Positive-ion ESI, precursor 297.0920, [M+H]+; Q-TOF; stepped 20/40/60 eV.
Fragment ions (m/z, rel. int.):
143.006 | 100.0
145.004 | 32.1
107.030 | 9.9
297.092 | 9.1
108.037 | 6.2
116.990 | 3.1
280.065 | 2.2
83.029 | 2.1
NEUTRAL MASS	296.0840
PRECURSOR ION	C13H15ClFN4O+
FRAGMENTS	143.006 C7H5ClF+, 108.037 C7H5F+, 107.030 C7H4F+
FORMULA	C13H14ClFN4O
RDBE	8
GROUPS	amide; benzene ring; aryl fluoride; aryl chloride
SMILES	CCCc1nc(C(N)=O)nn1Cc1ccc(Cl)cc1F
